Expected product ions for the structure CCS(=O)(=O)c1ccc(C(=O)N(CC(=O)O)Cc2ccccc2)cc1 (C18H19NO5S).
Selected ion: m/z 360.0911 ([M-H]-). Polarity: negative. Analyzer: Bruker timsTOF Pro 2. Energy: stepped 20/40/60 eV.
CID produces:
low (≤ 5 %): 148.0400 [C8H6NO2-], 211.0441 [C10H11O3S-], 316.1026 [C17H18NO3S-]. mid (5–30 %): 76.0325 [C6H4-], 93.0025 [C2H5O2S-], 118.0663 [C8H8N-], 154.0094 [C7H6O2S-], 183.0484, 288.1076 [C16H18NO2S-], 360.0928 [C18H18NO5S-]. high (> 30 %): 139.9939 [C6H4O2S-], 169.0331 [C8H9O2S-].
Ion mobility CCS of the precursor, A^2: 189.8
